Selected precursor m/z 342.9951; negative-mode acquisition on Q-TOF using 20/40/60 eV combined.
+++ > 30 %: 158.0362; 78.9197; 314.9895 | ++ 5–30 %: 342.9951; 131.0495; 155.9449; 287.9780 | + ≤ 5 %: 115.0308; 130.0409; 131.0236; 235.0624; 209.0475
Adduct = [M-H]-
Formula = C13H9BrN6O
Fragments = 155.9449 C5H3BrN-; 78.9197 Br-
Diagnostic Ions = 78.9197 = bromide
Rdbe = 12
Groups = amide, benzene ring, pyridine, aryl bromide
Smiles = c1(-n2cnnn2)ccc(NC(=O)c2cncc(Br)c2)cc1
